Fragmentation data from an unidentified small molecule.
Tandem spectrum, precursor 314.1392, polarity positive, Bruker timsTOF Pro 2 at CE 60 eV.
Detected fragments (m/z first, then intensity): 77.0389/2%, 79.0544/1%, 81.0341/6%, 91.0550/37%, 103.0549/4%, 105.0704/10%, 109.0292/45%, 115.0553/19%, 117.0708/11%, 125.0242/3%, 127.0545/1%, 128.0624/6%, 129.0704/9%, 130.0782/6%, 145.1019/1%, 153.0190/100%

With [M+H]+ as the ion type, we get M = 314.1392 - 1.0073 = 313.1319.
Mass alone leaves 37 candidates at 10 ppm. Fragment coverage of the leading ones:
C18H19NO4 +1.6 ppm, 100%
C12H20N5O3P +4.9 ppm, 100%
C11H16FN7O3 +6.6 ppm, 100%
Tie-break: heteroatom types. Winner C18H19NO4 (+1.6 ppm, RDBE 10); runner-up C12H20N5O3P needs more element kinds.
Peak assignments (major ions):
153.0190 C7H5O4+, loss of C11H15N
129.0704 C10H9+, loss of C8H11NO4
117.0708 C9H9+, loss of C9H11NO4
115.0553 C9H7+, loss of C9H13NO4
109.0292 C6H5O2+, loss of C12H15NO2
105.0704 C8H9+, loss of C10H11NO4
91.0550 C7H7+, loss of C11H13NO4; benzyl/tropylium
Which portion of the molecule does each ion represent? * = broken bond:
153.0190 *C(=O)c1oc(C(=O)O)cc1C
129.0704 *C(c1ccccc1)C1CC1
105.0704 *CC(*)c1ccccc1
91.0550 *C(*)c1ccccc1
These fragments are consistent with 5-[(2-cyclopropyl-2-phenylethyl)carbamoyl]-4-methylfuran-2-carboxylic acid, C18H19NO4 (Cc1cc(C(=O)O)oc1C(=O)NCC(c1ccccc1)C1CC1).
